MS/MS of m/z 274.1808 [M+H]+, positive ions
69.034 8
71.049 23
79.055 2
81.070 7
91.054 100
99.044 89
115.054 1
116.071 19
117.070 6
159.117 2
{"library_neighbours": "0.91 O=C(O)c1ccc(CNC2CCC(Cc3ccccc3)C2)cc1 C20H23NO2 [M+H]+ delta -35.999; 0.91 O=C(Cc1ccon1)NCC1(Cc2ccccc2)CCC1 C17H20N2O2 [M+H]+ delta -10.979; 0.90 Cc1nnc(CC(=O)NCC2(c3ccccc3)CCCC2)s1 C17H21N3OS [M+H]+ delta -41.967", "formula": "C17H23NO2", "precursor_ion": "C17H24NO2+", "fragments": "117.070 C9H9+, 116.071 C5H10NO2+, 99.044 C5H7O2+, 91.054 C7H7+, 81.070 C6H9+, 71.049 C4H7O+, 69.034 C4H5O+", "groups": "amide, benzene ring", "smiles": "O=C(NC1(Cc2ccccc2)CCCC1)C1CCOC1", "instrument": "Bruker timsTOF Pro 2", "collision_energy": "40 eV", "ccs": "161.9"}
